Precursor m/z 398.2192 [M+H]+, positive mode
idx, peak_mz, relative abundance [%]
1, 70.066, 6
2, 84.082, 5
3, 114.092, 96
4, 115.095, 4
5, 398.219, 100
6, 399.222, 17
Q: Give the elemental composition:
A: C21H27N5O3
Q: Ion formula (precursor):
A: C21H28N5O3+
Q: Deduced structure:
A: c1(NC(=O)C2CC2C)ccc(C(=O)Nc2cnn(CCN3CCOCC3)c2)cc1
Q: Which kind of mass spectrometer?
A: Bruker timsTOF Pro 2
Q: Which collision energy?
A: 20/40/60 eV combined
Q: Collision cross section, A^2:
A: 215.4
